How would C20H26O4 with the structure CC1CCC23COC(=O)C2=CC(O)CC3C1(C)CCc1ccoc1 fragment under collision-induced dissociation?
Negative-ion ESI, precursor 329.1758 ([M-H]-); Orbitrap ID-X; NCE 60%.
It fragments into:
mz,intensity,formula
44.9979,101,CHO2-
229.1230,98,C15H17O2-
255.1382,217,C17H19O2-
255.1746,335,C18H23O-
268.1093,471,C17H16O3-
283.1324,802,C18H19O3-
285.1492,175,C18H21O3-
299.1273,208,C18H19O4-
299.1641,143,C19H23O3-
301.1793,999,C19H25O3-
313.1424,130,C19H21O4-
329.1739,104,C20H25O4-
